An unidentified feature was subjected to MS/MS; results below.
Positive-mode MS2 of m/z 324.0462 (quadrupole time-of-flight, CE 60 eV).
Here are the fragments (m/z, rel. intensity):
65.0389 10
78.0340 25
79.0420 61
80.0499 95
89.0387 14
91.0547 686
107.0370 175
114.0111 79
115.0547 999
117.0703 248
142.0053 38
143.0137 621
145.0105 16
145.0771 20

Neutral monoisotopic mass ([M+H]+): 324.0462 - 1.0073 = 323.0389 Da
Note: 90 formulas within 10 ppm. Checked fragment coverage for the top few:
C12H9N3O8 -0.1 ppm, 100%
C15H12Cl2FN3 -1.0 ppm, 100%
C15H14ClNO3S +2.0 ppm, 100%
C13H13N3O3S2 -2.8 ppm, 100%
C9H10FN3O9 -3.7 ppm, 100%
Although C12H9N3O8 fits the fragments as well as C15H14ClNO3S does, the formula is C15H14ClNO3S (+2.0 ppm, RDBE 9).
Assigned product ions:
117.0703 C9H9+, loss of C6H6ClNO3S
115.0547 C9H7+, loss of C6H8ClNO3S
114.0111 C5H5ClN+, loss of C10H10O3S
107.0370 C6H5NO+, loss of C9H10ClO2S
91.0547 C7H7+, loss of C8H8ClNO3S; benzyl/tropylium
80.0499 C5H6N+, loss of C10H9ClO3S
79.0420 C5H5N+, loss of C10H10ClO3S
Likely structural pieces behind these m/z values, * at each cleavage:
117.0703 *c1ccc2c(c1)CCC2
115.0547 *c1ccc2c(c1)CCC2
107.0370 *Nc1c(*)cccc1O
The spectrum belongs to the C15H14ClNO3S compound O=S(=O)(Nc1c(O)cccc1Cl)c1ccc2c(c1)CCC2.
